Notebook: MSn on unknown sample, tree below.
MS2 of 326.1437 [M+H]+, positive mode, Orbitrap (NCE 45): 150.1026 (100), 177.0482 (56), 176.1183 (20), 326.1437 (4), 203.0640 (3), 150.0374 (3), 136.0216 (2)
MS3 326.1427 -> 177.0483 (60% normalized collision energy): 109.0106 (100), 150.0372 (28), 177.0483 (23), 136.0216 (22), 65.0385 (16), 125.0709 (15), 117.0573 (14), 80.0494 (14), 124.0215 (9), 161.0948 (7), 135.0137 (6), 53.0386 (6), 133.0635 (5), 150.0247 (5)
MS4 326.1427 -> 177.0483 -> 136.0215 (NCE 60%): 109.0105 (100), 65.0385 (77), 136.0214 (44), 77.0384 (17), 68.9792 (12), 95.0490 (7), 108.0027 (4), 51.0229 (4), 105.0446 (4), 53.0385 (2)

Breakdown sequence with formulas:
C17H20N5S+ -(C8H11N3)-> C9H9N2S+ -(C2H3N)-> C7H6NS+
Formula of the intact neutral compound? C17H19N5S
Candidate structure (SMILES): CCc1cnc(N2CCN(c3nc4ccccc4s3)CC2)nc1
